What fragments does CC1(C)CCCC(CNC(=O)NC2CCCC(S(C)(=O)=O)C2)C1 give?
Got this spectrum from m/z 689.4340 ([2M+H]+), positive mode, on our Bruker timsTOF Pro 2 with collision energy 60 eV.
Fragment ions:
81.0702[38] C6H9+
98.0972[29] C6H12N+
142.1578[77] C9H20N+
161.0612[25]
178.0900[999] C7H16NO2S+
265.2289[56] C16H29N2O+
265.2336[29]
345.2200[212] C17H33N2O3S+
